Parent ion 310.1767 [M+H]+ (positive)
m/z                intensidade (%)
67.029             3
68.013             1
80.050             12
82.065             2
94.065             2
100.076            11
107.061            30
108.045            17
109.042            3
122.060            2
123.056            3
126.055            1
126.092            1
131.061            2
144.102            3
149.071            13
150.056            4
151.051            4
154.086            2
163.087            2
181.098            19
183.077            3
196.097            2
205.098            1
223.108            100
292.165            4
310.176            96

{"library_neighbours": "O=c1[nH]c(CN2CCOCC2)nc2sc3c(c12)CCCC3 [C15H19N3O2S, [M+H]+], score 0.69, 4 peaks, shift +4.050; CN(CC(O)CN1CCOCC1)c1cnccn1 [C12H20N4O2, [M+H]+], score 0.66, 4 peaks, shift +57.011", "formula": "C15H23N3O4", "fragments": "223.108 C11H15N2O3+, 181.098 C9H13N2O2+, 150.056 C8H8NO2+, 149.071 C8H9N2O+, 108.045 C6H6NO+, 107.061 C6H7N2+, 100.076 C5H10NO+, 80.050 C5H6N+", "groups": "amide; alcohol; tertiary amine; morpholine", "smiles": "C1COCCN1CC(CO)NC(=O)c1c(C2CC2)noc1C", "instrument": "Bruker timsTOF Pro 2", "collision_energy": "20/40/60 eV combined", "ccs": "172.0"}
